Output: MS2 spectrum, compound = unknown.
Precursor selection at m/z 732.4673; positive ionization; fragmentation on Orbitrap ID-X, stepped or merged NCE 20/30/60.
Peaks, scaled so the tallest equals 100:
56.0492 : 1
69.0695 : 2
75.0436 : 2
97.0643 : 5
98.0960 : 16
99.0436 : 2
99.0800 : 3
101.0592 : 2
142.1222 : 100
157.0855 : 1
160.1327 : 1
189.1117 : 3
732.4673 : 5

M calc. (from [M+H]+): 732.4673 - 1.0073 = 731.4600 Da
Accurate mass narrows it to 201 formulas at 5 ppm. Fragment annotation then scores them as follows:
C36H66ClN5O8 0.0 ppm, 100%
C33H69N3O12S -0.2 ppm, 100%
C35H66N5O9P +0.3 ppm, 100%
C40H60F3N5O4 +0.4 ppm, 100%
C41H65NO10 -1.1 ppm, 100%
Coverage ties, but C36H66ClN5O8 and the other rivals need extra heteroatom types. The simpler C41H65NO10 is right (-1.1 ppm; RDBE 10).
Can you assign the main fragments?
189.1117 C9H17O4+, loss of C32H49NO6
142.1222 C8H16NO+, loss of C33H50O9
98.0960 C6H12N+, loss of C35H54O10
97.0643 C6H9O+, loss of C35H57NO9
Assigned: Spinosyn A / C41H65NO10 / CCC1CCCC(OC2CCC(N(C)C)C(C)O2)C(C)C(=O)C2=CC3C(C=CC4CC(OC5OC(C)C(OC)C(OC)C5OC)CC43)C2CC(=O)O1
